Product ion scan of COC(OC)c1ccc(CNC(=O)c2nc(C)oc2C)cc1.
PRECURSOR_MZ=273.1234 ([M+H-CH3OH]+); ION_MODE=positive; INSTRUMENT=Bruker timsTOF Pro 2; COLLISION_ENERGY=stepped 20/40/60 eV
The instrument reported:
abundant at m/z 134.060 [C8H8NO+]; 149.084 [C9H11NO+]; 273.124 [C15H17N2O3+].
less abundant at m/z 79.055 [C6H7+]; 106.066 [C7H8N+]; 124.040 [C6H6NO2+]; 241.097 [C14H13N2O2+].
low abundance at m/z 77.039 [C6H5+]; 82.029 [C4H4NO+]; 240.090 [C14H12N2O2+].
Collision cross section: 170.1
